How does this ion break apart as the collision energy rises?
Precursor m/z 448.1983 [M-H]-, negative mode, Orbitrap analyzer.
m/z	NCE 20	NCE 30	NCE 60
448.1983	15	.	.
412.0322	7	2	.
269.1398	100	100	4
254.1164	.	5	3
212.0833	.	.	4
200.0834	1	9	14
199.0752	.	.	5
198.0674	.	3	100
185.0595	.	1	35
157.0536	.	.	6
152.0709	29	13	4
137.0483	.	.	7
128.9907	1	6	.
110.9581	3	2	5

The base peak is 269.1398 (C15H17N4O-) when the collision energy is low and 198.0674 (C11H8N3O-) when it is high.
Question: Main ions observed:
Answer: 269.1398 C15H17N4O-; 200.0834 C11H10N3O-; 198.0674 C11H8N3O-; 185.0595 C10H7N3O-
Question: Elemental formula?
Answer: C24H27N5O4
Question: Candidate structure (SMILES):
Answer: COc1ccc(-c2ccc(N3CCN(C(=O)Nc4cc(OC)cc(OC)c4)CC3)nn2)cc1
